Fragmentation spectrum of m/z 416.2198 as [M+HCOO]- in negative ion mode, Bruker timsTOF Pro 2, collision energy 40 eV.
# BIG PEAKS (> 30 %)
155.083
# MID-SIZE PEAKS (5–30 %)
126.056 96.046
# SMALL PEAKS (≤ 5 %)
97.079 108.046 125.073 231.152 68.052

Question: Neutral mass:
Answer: 371.2209
Question: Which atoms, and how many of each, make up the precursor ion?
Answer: C22H30N3O5-
Question: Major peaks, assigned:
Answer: 155.083 C7H11N2O2-, 126.056 C6H8NO2-, 96.046 C5H6NO-
Question: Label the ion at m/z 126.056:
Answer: C6H8NO2-
Question: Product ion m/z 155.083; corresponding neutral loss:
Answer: C15H19NO3
Question: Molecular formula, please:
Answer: C21H29N3O3
Question: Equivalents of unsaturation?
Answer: 9
Question: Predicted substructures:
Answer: lactam, urea, benzene ring, piperidine
Question: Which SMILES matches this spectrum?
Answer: O=C1COC2(CCN(C(=O)NCC3(Cc4ccccc4)CCCC3)CC2)N1
